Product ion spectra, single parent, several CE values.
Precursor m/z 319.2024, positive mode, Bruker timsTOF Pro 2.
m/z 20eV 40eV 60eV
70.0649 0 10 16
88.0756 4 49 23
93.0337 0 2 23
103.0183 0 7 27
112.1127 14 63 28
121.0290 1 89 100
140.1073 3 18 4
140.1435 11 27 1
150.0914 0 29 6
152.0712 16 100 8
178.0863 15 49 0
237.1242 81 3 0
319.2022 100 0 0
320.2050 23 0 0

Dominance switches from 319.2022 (C18H27N2O3+) to 121.0290 (C7H5O2+) across the collision energy range.
Ion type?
[M+H]+
Label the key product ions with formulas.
237.1242 C12H17N2O3+; 178.0863 C10H12NO2+; 152.0712 C8H10NO2+; 150.0914 C9H12NO+; 140.1435 C9H18N+; 140.1073 C8H14NO+; 121.0290 C7H5O2+; 112.1127 C7H14N+
Give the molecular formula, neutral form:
C18H26N2O3
Proposed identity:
4-{1-[cyclohexyl(methyl)carbamoyl]ethoxy}-N-methylbenzamide
Elucidated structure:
C(=O)(C(C)Oc1ccc(C(=O)NC)cc1)N(C)C1CCCCC1
